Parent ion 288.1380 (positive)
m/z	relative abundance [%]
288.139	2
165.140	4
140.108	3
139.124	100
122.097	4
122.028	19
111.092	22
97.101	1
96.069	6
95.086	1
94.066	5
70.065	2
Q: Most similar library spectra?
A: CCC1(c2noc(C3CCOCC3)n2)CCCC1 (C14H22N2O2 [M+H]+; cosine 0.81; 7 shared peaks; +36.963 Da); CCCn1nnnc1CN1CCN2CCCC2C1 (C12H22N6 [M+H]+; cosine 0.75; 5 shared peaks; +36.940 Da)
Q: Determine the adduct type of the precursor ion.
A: [M+H]+
Q: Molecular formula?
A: C12H21N3O3S
Q: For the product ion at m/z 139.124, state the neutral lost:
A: C4H7NO3S
Q: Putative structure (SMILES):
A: CC(NS(C)(=O)=O)c1nc(C(C)(C)C2CCC2)no1
Q: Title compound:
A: N-{1-[3-(2-cyclobutylpropan-2-yl)-1,2,4-oxadiazol-5-yl]ethyl}methanesulfonamide
Q: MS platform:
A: Bruker timsTOF Pro 2
Q: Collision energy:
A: 40 eV
Q: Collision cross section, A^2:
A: 162.6
